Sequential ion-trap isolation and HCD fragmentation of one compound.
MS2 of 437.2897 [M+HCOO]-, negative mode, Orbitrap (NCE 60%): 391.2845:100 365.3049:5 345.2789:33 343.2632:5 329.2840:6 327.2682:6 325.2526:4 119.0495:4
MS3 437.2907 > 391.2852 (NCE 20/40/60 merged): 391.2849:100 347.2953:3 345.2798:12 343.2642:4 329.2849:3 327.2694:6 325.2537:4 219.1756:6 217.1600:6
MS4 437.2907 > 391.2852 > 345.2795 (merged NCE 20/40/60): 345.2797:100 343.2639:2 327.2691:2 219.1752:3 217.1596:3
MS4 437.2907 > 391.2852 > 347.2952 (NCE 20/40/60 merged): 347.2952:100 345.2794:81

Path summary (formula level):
C25H41O6- -(CH2O2)-> C24H39O4- -(CH2O2)-> C23H37O2-
C25H41O6- -(CH2O2)-> C24H39O4- -(CO2)-> C23H39O2-
formula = C24H40O4
smiles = CC(CCC(=O)O)C1CCC2C3C(O)CC4CCCCC4(C)C3CC(O)C12C
name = Isodeoxycholic acid
